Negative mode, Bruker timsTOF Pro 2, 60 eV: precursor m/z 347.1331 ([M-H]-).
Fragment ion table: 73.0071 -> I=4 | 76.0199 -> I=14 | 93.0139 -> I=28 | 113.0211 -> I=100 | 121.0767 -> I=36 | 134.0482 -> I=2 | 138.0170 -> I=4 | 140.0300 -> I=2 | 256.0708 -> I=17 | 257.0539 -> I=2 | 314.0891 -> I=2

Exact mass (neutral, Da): 348.1398
Elemental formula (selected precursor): C17H17F2N4O2-
Identify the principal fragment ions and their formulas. 256.0708 C14H8F2N3-; 138.0170 C7H2F2N-; 121.0767 C7H9N2-; 113.0211 C6H3F2-; 93.0139 C6H2F-; 73.0071 C6H-
Which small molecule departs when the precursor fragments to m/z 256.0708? C3H9NO2
MolecularFormula: C17H18F2N4O2
Substructure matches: amide, benzene ring, pyridine, aryl fluoride
Structure, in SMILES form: CNC(=O)C(NC(=O)c1ccc(N(C)C)nc1)c1ccc(F)c(F)c1
